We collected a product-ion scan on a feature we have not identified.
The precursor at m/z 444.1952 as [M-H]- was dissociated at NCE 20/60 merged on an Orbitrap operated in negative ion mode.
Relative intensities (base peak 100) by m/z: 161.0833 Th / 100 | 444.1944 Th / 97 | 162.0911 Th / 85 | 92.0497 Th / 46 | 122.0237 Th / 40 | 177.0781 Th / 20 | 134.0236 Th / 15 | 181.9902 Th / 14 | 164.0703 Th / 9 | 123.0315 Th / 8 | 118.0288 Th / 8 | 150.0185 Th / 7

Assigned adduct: [M-H]-. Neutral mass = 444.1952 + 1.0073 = 445.2025 Da.
Mass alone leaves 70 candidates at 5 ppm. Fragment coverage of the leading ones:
C17H32N7O3PS 0.0 ppm, 100%
C16H28FN9O3S +1.1 ppm, 100%
C23H31N3O4S -2.4 ppm, 100%
Parsimony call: C23H31N3O4S (-2.4 ppm, RDBE 10) beats C17H32N7O3PS, which covers the fragments equally but needs more heteroatom kinds.
Product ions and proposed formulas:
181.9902 C7H4NO3S-, loss of C16H26N2O
162.0911 C10H12NO-, loss of C13H18N2O3S
118.0288 C7H4NO-, loss of C16H26N2O3S
92.0497 C6H6N-, loss of C17H24N2O4S
Substructures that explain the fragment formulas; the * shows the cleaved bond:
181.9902 *C(=O)Nc1ccc(S(*)(=O)=O)cc1
118.0288 *C(=O)Nc1ccc(*)cc1
92.0497 *Nc1ccc(*)cc1
The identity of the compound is CC(C)C(=O)Nc1ccc(S(=O)(=O)NCCCN2CCOC(c3ccccc3)C2)cc1, formula C23H31N3O4S.
